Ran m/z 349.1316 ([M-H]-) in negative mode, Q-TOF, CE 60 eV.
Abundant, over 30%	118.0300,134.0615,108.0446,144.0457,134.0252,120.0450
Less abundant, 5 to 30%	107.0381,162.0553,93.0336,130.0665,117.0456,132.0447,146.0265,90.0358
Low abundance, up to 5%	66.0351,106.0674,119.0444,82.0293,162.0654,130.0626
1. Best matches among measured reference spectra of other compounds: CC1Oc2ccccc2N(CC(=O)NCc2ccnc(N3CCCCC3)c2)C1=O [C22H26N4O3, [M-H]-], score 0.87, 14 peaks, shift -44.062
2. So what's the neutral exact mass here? 350.1379
3. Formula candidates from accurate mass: C19H18N4O3 (+2.8 ppm), C14H18F4N4O2 (+6.5 ppm), C17H28Cl2O3 (-7.6 ppm); 72 CHNOPSFCl formulas within 10 ppm
4. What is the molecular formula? C19H18N4O3
5. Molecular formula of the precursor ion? C19H17N4O3-
6. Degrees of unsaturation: 13
7. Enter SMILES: CC1Oc2ccccc2N(CC(=O)NCc2ccn3ccnc3c2)C1=O
8. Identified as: N-({imidazo[1,2-a]pyridin-7-yl}methyl)-2-(2-methyl-3-oxo-3,4-dihydro-2H-1,4-benzoxazin-4-yl)acetamide
